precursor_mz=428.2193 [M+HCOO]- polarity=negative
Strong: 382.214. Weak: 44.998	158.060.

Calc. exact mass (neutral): 383.2209. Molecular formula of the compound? C22H29N3O3. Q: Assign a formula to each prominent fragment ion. 382.214 C22H28N3O3-. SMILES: C1CCCC(CNC(=O)Cn2ccc(=O)c3ccccc32)(N2CCOCC2)C1. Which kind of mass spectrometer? Orbitrap ID-X. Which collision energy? NCE 20%.
